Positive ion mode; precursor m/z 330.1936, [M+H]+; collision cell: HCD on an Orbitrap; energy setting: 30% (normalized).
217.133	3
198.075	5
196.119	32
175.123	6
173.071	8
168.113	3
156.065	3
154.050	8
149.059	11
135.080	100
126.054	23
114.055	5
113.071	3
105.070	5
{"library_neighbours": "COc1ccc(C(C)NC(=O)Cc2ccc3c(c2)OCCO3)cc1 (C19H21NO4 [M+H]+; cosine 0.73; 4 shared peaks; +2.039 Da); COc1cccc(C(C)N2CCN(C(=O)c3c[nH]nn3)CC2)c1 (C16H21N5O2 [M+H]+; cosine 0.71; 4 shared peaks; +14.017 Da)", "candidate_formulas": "C11H29Cl2N7 (+0.5 ppm), C17H23N5O2 (+3.5 ppm), C13H28FNO7 (+4.1 ppm), C17H31NOS2 (+4.9 ppm); 11 CHNOPSFCl formulas within 5 ppm", "formula": "C17H23N5O2", "name": "1-[1-(3-methoxyphenyl)ethyl]-4-(1-methyl-1H-1,2,3-triazole-5-carbonyl)piperazine", "smiles": "COc1cccc(C(C)N2CCN(C(=O)c3cnnn3C)CC2)c1"}
